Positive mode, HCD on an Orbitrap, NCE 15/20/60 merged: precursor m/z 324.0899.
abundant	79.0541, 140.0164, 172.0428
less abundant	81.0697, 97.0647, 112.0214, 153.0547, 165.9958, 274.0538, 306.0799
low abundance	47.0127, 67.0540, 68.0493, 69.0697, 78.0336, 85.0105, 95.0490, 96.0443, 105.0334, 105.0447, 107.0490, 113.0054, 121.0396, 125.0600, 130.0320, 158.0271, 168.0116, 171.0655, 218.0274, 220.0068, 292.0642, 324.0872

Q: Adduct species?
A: [M+H]+
Q: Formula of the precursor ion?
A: C15H18NO5S+
Q: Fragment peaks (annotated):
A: 172.0428 C7H10NO2S+; 140.0164 C6H6NOS+; 79.0541 C6H7+
Q: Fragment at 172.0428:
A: C7H10NO2S+
Q: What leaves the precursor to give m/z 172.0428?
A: C8H8O3
Q: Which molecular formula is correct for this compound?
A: C15H17NO5S
Q: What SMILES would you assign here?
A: COC(=O)c1cc(C)sc1NC(=O)C1CC=CCC1C(=O)O
Q: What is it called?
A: 6-{[3-(methoxycarbonyl)-5-methylthiophen-2-yl]carbamoyl}cyclohex-3-ene-1-carboxylic acid
